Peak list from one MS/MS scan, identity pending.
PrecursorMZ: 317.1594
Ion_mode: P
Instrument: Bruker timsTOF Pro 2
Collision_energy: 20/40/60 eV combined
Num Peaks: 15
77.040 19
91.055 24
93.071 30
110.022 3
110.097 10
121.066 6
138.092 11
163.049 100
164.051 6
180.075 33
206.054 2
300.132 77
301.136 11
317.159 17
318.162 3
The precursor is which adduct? [M+H]+
Formula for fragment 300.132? C14H17F3N3O+
What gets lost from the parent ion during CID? H3N (ammonia) to 300.132
Molecular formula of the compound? C14H19F3N4O
What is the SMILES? Cn1nc(CNC(=O)C2CC3CC(N)C3C2)cc1C(F)(F)F
